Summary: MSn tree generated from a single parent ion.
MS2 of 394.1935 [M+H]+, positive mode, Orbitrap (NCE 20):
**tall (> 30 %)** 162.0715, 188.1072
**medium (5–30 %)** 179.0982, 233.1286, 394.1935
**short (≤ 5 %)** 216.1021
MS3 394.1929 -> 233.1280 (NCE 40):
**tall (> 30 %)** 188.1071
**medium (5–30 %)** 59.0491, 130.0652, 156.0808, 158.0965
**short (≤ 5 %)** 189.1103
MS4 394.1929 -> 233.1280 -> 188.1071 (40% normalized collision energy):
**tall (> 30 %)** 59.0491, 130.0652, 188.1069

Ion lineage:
C23H25FN3O2+ -(C10H8FN)-> C13H17N2O2+ -(CH3NO)-> C12H14NO+
Formula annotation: C23H24FN3O2. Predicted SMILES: O=C(Cc1cn(CCOC)c2ccccc12)NCCc1c[nH]c2ccc(F)cc12.
